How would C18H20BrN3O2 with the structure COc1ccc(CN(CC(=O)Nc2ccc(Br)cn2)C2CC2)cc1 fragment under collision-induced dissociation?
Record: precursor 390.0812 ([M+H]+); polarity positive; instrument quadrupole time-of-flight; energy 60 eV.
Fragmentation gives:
77.039	7
78.047	5
91.055	5
121.065	100
